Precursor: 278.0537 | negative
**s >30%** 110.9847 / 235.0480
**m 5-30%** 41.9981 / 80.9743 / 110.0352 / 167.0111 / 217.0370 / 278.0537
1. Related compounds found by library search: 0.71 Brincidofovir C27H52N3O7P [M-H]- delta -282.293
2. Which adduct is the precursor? [M-H]-
3. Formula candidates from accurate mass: C11H13N5S2 (-0.9 ppm), C6H5F4N9 (+2.1 ppm), C8H14N3O6P (-3.7 ppm); 19 CHNOPSFCl formulas within 5 ppm
4. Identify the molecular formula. C8H14N3O6P
5. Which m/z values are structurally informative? 41.9981 = cyanate
6. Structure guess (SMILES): O=c1nc(N)ccn1CC(CO)OCP(=O)(O)O
7. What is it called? Cidofovir
8. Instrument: Orbitrap ID-X
9. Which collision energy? 30% (normalized)
